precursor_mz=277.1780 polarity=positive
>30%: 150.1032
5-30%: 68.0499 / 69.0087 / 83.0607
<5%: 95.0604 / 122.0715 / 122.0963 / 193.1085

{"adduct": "[M+H]+", "formula": "C13H20N6O", "smiles": "CCc1nc2n(n1)CCCC2Nc1nc(C(C)C)no1", "name": "N-{2-ethyl-5H,6H,7H,8H-[1,2,4]triazolo[1,5-a]pyridin-8-yl}-3-(propan-2-yl)-1,2,4-oxadiazol-5-amine", "instrument": "Bruker timsTOF Pro 2", "collision_energy": "40 eV", "ccs": "165.1"}
